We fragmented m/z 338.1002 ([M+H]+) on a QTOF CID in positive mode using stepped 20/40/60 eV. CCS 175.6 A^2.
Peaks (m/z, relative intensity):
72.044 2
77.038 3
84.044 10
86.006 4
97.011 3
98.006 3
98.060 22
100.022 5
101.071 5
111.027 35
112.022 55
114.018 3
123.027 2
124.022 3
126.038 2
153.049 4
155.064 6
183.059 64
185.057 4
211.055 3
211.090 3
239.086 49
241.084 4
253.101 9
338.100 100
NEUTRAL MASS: 337.0919
PRECURSOR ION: C15H20N3O2S2+
FRAGMENTS: 239.086 C11H15N2O2S+; 183.059 C8H11N2OS+; 112.022 C5H6NS+; 111.027 C6H7S+; 98.060 C5H8NO+
FORMULA: C15H19N3O2S2
RDBE: 8
GROUPS: amide, tertiary amine, morpholine, thiophene, thiazole
SMILES: O=C(CN1CCOC(c2nccs2)C1)NCCc1cccs1
